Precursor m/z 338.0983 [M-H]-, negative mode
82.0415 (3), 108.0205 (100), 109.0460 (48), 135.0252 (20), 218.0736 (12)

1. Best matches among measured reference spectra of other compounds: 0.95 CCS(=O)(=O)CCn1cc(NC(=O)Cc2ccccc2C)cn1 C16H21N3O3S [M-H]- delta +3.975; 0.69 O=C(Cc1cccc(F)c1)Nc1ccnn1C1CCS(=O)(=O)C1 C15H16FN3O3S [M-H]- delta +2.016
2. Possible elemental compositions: C15H15F6NO (-0.6 ppm), C15H18FN3O3S (+0.8 ppm), C15H13N7O3 (-7.1 ppm); 73 CHNOPSFCl formulas within 10 ppm
3. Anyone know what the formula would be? C15H18FN3O3S
4. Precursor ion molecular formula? C15H17FN3O3S-
5. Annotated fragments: 218.0736 C11H9FN3O-; 135.0252 C8H4FO-; 109.0460 C7H6F-; 108.0205 C4H2N3O-; 82.0415 C3H4N3-
6. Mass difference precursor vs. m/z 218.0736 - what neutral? C4H8O2S
7. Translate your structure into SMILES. CCS(=O)(=O)CCn1ccc(NC(=O)Cc2cccc(F)c2)n1
8. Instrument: Bruker timsTOF Pro 2
9. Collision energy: 40 eV
10. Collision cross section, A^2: 179.6
